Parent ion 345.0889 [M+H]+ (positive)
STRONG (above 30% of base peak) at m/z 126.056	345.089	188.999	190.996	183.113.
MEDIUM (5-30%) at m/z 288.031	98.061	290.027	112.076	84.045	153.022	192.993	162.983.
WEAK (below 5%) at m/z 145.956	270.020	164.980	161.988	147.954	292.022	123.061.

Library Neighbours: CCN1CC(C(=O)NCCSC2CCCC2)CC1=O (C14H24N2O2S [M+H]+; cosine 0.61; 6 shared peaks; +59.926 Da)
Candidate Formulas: C12H16F4N2O3S (-0.4 ppm), C11H18ClF5O4 (+0.7 ppm), C20H12F4O (-2.3 ppm), C10H11ClF2N10 (-2.5 ppm), C14H18Cl2N4O2 (+2.7 ppm); 109 CHNOPSFCl formulas within 10 ppm
Formula: C14H18Cl2N4O2
Smiles: CCN1CC(C(=O)NCCNc2ncc(Cl)cc2Cl)CC1=O
Name: N-{2-[(3,5-dichloropyridin-2-yl)amino]ethyl}-1-ethyl-5-oxopyrrolidine-3-carboxamide
Instrument: Bruker timsTOF Pro 2
Collision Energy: stepped 20/40/60 eV
Ccs: 180.8
